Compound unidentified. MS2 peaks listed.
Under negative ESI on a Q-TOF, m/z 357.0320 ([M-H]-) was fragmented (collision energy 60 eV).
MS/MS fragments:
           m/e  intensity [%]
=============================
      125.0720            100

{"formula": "C14H15ClN2O5S", "smiles": "Cc1c(C(=O)O)cc(Cl)cc1S(=O)(=O)N1CC(=O)N(C2CC2)C1"}
